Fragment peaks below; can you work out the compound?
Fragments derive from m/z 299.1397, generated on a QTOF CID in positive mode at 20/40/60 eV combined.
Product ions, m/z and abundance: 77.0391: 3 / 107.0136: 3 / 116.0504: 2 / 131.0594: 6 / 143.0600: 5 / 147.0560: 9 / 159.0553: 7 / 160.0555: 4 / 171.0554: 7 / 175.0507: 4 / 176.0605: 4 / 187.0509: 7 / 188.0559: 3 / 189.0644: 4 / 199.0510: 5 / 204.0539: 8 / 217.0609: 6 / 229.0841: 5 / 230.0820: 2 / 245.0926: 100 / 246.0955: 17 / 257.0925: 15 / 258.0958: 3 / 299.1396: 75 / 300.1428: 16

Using [M+H]+, the arithmetic 299.1397 - 1.0073 gives 298.1324 Da for M.
Candidates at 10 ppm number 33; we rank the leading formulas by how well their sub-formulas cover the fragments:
C17H18N2O3 +2.3 ppm, 82%
C10H18N8OS 0.0 ppm, 77%
C8H20FN6O3P +1.9 ppm, 75%
C9H22N4O5S +4.5 ppm, 73%
C10H15FN8O2 +7.5 ppm, 73%
Taking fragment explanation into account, C17H18N2O3 ranks highest (+2.3 ppm; RDBE 10).
Going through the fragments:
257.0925 C14H13N2O3+, loss of C3H6
245.0926 C13H13N2O3+, loss of C4H6
204.0539 C10H8N2O3+, loss of C7H11
159.0553 C9H7N2O+, loss of C8H12O2
147.0560 C8H7N2O+, loss of C9H12O2
Taken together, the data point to O=c1ccc(-c2ccc3c(c2)OCCCO3)nn1CC1CC1 (C17H18N2O3).
